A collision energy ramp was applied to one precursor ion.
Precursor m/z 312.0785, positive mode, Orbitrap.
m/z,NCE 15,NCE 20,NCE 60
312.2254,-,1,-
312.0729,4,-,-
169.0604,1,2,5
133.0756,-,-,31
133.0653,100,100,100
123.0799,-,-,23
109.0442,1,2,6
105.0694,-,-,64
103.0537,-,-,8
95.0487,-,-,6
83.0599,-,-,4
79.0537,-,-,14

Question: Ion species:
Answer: [M+H]+
Question: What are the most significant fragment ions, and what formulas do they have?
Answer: 133.0653 C9H9O+; 123.0799 C8H11O+; 105.0694 C8H9+
Question: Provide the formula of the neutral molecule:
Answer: C18H14ClNO2
Question: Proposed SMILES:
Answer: Cc1ccc(C(=O)Oc2ccc(Cl)c3cccnc23)cc1C
